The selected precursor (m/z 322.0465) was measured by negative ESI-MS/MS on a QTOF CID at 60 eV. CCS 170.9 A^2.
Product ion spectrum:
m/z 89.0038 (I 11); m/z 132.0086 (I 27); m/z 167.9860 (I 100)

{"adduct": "[M-H]-", "neutral_mass": "323.0536", "formula": "C13H13ClF3NO3", "rdbe": "6", "groups": "amide; benzene ring; trifluoromethyl; aryl chloride", "smiles": "O=C(Nc1ccc(OCC(F)(F)F)c(Cl)c1)C1CCCO1", "name": "N-[3-chloro-4-(2,2,2-trifluoroethoxy)phenyl]oxolane-2-carboxamide"}
